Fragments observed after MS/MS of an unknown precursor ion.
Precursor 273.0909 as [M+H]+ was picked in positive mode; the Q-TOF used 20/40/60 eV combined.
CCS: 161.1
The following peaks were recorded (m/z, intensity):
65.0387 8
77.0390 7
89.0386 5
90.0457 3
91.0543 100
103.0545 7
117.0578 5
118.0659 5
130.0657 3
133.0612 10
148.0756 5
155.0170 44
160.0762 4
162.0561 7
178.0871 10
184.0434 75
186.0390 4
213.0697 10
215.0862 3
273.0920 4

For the [M+H]+ case the neutral comes to 273.0909 - 1.0073 = 272.0836 Da.
Q: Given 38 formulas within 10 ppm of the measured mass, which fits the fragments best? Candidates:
C9H10F2N6O2 +1.1 ppm, 100%
C11H16N2O4S +2.0 ppm, 99%
C12H9FN6O +5.3 ppm, 95%
C9H13FN6OS -7.1 ppm, 97%
Fragment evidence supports C11H16N2O4S and C9H10F2N6O2 equally; accepted formula C11H16N2O4S at +2.0 ppm with RDBE 5.
Peak-by-peak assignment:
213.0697 C9H13N2O2S+, loss of C2H4O2
184.0434 C8H10NO2S+, loss of C3H7NO2
178.0871 C10H12NO2+, loss of CH5NO2S
162.0561 C9H8NO2+, loss of C2H9NO2S
155.0170 C7H7O2S+, loss of C4H10N2O2
118.0659 C8H8N+, loss of C3H9NO4S
117.0578 C8H7N+, loss of C3H10NO4S
91.0543 C7H7+, loss of C4H10N2O4S; benzyl/tropylium
77.0390 C6H5+, loss of C5H12N2O4S; phenyl
Formula C11H16N2O4S - structure CNS(=O)(=O)c1cccc(CNC(=O)COC)c1.
